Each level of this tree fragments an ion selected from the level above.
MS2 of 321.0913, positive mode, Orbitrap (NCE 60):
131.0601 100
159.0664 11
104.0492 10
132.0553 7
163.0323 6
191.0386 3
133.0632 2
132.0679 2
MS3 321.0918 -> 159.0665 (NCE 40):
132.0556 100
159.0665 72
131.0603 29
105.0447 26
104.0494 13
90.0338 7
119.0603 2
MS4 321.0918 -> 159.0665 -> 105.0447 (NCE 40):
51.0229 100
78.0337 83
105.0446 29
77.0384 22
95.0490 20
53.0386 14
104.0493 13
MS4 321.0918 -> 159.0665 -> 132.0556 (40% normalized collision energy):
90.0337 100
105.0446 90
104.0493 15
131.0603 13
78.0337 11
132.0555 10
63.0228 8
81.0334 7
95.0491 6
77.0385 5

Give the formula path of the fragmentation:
C16H13N6S+ -(C8H6N2S)-> C8H7N4+ -(C2H2N2)-> C6H5N2+
C16H13N6S+ -(C8H6N2S)-> C8H7N4+ -(CHN)-> C7H6N3+
ADDUCT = [M+H]+
FORMULA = C16H12N6S
SMILES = n1[nH]c2nc3ccccc3n2c1SCc1nc2ccccc2[nH]1
